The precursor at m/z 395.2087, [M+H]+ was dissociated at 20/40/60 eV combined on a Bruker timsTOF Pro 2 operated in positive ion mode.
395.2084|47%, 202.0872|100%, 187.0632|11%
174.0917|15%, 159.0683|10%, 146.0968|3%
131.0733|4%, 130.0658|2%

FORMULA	C22H26N4O3
FRAGMENTS	202.0872 C12H12NO2+; 174.0917 C11H12NO+; 131.0733 C9H9N+
SMILES	CN1C(=O)C(C)(C)c2cc(C(=O)NCc3cccc(N4CCOCC4)n3)ccc21
